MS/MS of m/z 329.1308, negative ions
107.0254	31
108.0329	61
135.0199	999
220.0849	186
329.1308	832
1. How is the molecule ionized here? [M-H]-
2. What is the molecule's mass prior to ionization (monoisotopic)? 330.1380
3. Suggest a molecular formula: C18H19FN2O3
4. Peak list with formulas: 220.0849 C11H12N2O3-; 135.0199 C6H3N2O2-; 108.0329 C5H4N2O-; 107.0254 C5H3N2O-
5. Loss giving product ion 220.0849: C7H6F
6. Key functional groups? amide, benzene ring, pyridine, aryl fluoride
7. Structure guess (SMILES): O=C(Nc1ccc(=O)n(Cc2cccc(F)c2)c1)C1CCCOC1
8. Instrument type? Orbitrap ID-X
9. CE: NCE 20/45/60 merged
